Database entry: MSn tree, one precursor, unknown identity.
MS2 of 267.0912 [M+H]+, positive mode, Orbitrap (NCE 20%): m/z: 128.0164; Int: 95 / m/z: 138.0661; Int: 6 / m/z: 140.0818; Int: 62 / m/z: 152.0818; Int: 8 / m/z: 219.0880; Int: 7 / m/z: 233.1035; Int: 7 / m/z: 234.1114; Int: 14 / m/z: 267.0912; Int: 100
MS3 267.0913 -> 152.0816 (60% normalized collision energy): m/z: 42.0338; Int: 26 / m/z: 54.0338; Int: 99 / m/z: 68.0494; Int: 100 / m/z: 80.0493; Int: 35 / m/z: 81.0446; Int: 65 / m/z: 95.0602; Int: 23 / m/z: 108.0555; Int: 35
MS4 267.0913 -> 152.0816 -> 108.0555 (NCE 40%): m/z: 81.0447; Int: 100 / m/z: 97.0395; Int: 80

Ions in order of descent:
C11H15N4O2S+ -(C4H5NOS)-> C7H10N3O+ -(C2H4O)-> C5H6N3+
Formula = C11H14N4O2S
Smiles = n1sc(CN(C)c2nccc(CO)n2)cc1OC
